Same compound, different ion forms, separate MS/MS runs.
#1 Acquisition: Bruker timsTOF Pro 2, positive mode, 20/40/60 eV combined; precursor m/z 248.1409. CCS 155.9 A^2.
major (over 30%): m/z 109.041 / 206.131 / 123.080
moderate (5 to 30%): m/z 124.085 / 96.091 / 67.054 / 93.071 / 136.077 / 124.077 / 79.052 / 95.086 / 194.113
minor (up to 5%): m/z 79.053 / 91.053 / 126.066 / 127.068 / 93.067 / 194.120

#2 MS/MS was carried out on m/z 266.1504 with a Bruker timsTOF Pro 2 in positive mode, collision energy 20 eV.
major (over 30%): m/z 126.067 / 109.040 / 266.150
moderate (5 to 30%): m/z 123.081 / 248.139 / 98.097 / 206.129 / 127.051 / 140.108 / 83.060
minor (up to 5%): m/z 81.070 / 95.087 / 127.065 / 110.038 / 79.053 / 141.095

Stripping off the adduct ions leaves 265.1442 from 248.1409 as [M+H-H2O]+; 265.1431 from 266.1504 as [M+H]+.
- Formula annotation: C13H19N3O3
- Major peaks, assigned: from the [M+H]+ precursor, 248.139 C13H18N3O2+, 126.067 C5H8N3O+, 123.081 C8H11O+, 109.040 C5H5N2O+, 98.097 C6H12N+
- Compound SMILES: Cn1cc(C(=O)NC2(CC(=O)O)CCCCC2)cn1
